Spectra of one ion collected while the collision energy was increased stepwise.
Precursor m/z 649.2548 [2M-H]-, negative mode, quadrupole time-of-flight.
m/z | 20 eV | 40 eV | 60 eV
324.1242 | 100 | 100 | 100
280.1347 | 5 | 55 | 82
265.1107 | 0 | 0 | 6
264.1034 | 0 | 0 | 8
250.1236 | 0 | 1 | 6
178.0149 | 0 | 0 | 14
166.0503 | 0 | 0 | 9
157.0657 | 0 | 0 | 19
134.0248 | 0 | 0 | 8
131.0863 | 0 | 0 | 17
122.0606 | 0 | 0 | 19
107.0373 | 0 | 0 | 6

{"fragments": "324.1242 C19H18NO4-, 280.1347 C18H18NO2-, 178.0149 C8H4NO4-, 157.0657 C11H9O-, 131.0863 C10H11-, 122.0606 C7H8NO-", "formula": "C19H19NO4", "smiles": "COc1cc(NC(=O)C2CC2c2cccc(C)c2)ccc1C(=O)O"}
